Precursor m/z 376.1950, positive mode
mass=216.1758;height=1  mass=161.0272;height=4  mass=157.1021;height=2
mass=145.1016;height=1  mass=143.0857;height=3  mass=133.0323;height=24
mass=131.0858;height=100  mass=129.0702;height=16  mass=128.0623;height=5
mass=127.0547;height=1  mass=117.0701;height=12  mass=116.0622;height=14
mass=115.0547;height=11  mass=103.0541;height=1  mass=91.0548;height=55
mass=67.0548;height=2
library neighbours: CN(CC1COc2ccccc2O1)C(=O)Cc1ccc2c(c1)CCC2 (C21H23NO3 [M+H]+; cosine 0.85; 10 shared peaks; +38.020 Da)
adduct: [M+H]+
candidate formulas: C11H25ClF3N9 (+1.0 ppm), C21H29NO3S (+2.4 ppm), C15H29ClF3N3O2 (-6.2 ppm); 57 CHNOPSFCl formulas within 10 ppm
formula: C21H29NO3S
fragments: 133.0323 C5H9O2S+; 131.0858 C10H11+; 129.0702 C10H9+; 128.0623 C10H8+; 117.0701 C9H9+; 116.0622 C9H8+; 115.0547 C9H7+; 91.0548 C7H7+
smiles: O=C(C1CCS(=O)(=O)CC1)N1CCCC1CC1CCCc2ccccc21
instrument: Bruker timsTOF Pro 2
collision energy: 60 eV
ccs: 184.1
